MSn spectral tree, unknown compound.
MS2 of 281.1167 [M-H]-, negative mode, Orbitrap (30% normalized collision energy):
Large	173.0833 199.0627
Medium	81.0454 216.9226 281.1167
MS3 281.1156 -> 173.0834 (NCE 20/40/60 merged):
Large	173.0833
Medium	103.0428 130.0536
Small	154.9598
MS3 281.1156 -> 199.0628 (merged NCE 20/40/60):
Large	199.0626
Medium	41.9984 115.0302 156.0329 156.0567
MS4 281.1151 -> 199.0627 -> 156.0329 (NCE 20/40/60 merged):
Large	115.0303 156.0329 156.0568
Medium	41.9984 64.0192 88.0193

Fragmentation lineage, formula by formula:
C14H13N6O- -(C5H4N2O)-> C9H9N4-
C14H13N6O- -(C4H6N2)-> C10H7N4O- -(CH3N2)-> C9H4N2O-
1. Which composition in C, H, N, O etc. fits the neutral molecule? C14H14N6O
2. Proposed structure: Cc1nc(-c2cccc(NC(=O)c3cnn(C)c3)c2)n[nH]1
